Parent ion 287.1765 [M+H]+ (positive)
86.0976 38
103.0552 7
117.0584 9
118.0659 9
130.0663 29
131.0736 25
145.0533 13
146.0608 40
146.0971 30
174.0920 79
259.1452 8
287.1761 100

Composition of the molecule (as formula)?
C17H22N2O2
Elemental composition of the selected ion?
C17H23N2O2+
Label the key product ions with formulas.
174.0920 C11H12NO+, 146.0971 C10H12N+, 146.0608 C9H8NO+, 130.0663 C9H8N+, 86.0976 C5H12N+
What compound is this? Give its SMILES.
CCOc1cccc2[nH]cc(CC(=O)N3CC(CC)C3)c12
Compound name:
2-(4-ethoxy-1H-indol-3-yl)-1-(3-ethylazetidin-1-yl)ethan-1-one
MS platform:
Bruker timsTOF Pro 2
Collision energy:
20/40/60 eV combined
CCS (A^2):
253.2
